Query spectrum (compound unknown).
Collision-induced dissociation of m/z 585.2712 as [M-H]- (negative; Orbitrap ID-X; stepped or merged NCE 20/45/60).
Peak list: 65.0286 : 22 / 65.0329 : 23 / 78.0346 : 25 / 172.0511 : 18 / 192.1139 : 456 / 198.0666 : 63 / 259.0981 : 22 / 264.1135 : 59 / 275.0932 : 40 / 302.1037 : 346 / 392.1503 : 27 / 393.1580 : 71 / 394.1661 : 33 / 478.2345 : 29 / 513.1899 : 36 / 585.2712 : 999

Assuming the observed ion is [M-H]-, M is 585.2712 + 1.0073 = 586.2785 Da.
Got 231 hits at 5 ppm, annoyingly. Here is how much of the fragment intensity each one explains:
C34H36F6N2 +0.4 ppm, 94%
C31H40F2N4O3S -0.8 ppm, 98%
C32H33F3N8 +0.8 ppm, 96%
C34H34N8O2 -3.4 ppm, 96%
Fragment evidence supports C34H34N8O2 and C31H40F2N4O3S equally; accepted formula C34H34N8O2 at -3.4 ppm with RDBE 22.
With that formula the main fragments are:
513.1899 C30H23N7O2-, loss of C4H10N
394.1661 C24H20N5O-, loss of C10H13N3O
302.1037 C17H12N5O-, loss of C17H21N3O
275.0932 C16H11N4O-, loss of C18H22N4O
264.1135 C16H14N3O-, loss of C18H19N5O
192.1139 C10H14N3O-, loss of C24H19N5O
Rough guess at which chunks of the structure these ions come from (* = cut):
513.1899 *N(Cc1ccc(C(=O)Nc2ccc(C)c(Nc3nccc(-c4cccnc4)n3)c2)cc1)C(=O)c1cccnc1
394.1661 *Cc1ccc(C(=O)Nc2ccc(C)c(Nc3nccc(-c4cccnc4)n3)c2)cc1
302.1037 *C(=O)Nc1ccc(C)c(Nc2nccc(-c3cccnc3)n2)c1
192.1139 *N(CCN(C)C)C(=O)c1cccnc1
Name: PDGFRalpha kinase inhibitor 1; Formula: C34H34N8O2; SMILES: Cc1ccc(NC(=O)c2ccc(CN(CCN(C)C)C(=O)c3cccnc3)cc2)cc1Nc1nccc(-c2cccnc2)n1
Heads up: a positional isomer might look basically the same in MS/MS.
